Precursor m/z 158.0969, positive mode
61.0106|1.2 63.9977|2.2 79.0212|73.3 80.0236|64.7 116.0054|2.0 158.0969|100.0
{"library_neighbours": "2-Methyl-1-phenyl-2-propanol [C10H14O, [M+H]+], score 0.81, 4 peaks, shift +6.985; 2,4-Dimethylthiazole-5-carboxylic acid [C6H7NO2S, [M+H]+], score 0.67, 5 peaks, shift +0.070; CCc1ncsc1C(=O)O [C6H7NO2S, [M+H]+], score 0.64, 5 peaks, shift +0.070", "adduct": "[M+H]+", "neutral_mass": "157.0891", "formula": "C11H11N", "instrument": "Orbitrap ID-X", "collision_energy": "20% (normalized)"}
